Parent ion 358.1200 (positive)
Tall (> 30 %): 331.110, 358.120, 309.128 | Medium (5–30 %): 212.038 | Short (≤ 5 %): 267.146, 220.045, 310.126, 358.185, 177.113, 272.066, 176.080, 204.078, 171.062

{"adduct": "[M+Na]+", "formula": "C16H21N3O3S", "fragments": "331.110 C15H20N2NaO3S+; 309.128 C15H21N2O3S+; 212.038 C9H10NO3S+", "smiles": "CC(=O)Nc1cc(S(=O)(=O)N(C)C(C)(C#N)C2CC2)ccc1C", "instrument": "Bruker timsTOF Pro 2", "collision_energy": "20 eV", "ccs": "263.1"}
